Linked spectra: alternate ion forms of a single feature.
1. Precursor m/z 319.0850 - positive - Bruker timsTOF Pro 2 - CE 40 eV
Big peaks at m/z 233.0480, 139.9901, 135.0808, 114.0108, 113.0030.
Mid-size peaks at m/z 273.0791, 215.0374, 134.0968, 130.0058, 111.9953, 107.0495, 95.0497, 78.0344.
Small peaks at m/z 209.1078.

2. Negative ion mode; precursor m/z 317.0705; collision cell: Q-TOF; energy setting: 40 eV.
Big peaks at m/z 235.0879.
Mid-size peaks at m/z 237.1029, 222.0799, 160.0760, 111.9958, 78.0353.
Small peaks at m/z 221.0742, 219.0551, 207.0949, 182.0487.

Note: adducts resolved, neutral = 318.0777 from 319.0850 as [M+H]+; 318.0778 from 317.0705 as [M-H]-.
Question: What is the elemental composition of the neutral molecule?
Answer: C16H15ClN2O3
Question: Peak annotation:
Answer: from the [M-H]- precursor, 237.1029 C15H13N2O-; 235.0879 C15H11N2O-; 160.0760 C10H10NO-; 111.9958 C5H3ClN-; 78.0353 C5H4N-
Question: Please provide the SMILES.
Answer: CC(C)(C(=O)O)c1ccc(NC(=O)c2ccncc2Cl)cc1
